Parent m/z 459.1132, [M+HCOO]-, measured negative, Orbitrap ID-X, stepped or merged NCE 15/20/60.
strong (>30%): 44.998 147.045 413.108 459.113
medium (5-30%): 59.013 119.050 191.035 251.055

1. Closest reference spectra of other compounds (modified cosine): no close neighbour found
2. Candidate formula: C18H22O11
3. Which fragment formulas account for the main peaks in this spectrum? 413.108 C18H21O11-; 251.055 C12H11O6-; 191.035 C10H7O4-; 147.045 C9H7O2-; 119.050 C8H7O-; 59.013 C2H3O2-; 44.998 CHO2-
4. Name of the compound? Asperuloside
5. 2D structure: CC(=O)OCC1=CC2OC(=O)C3=COC(OC4OC(CO)C(O)C(O)C4O)C1C32
